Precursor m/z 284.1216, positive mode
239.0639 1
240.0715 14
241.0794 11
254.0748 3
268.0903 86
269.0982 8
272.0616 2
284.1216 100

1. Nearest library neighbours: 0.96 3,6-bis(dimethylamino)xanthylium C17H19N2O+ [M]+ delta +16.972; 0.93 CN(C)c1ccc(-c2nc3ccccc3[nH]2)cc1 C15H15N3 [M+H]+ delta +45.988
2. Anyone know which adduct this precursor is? [M]+
3. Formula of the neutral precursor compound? C16H18N3S+
4. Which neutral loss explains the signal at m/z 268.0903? CH4
5. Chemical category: Organoheterocyclic compounds > Benzothiazines
6. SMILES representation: CN(C)c1ccc2nc3ccc(=[N+](C)C)cc-3sc2c1
7. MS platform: Orbitrap ID-X
8. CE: NCE 20/60 merged
